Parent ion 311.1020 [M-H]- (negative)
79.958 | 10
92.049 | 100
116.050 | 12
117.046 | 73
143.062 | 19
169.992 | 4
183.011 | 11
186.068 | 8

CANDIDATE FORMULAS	C18H17FN2S (-1.2 ppm), C13H12N8O2 (+3.1 ppm), C8H18FN6O4P (-5.9 ppm); 51 CHNOPSFCl formulas within 10 ppm
FORMULA	C13H12N8O2
FRAGMENTS	186.068 C10H8N3O-, 143.062 C9H7N2-
SMILES	NC(=O)c1cc(C(=O)NCc2nnn[nH]2)nn1-c1ccccc1
INSTRUMENT	Bruker timsTOF Pro 2
COLLISION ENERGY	60 eV
CCS	194.2
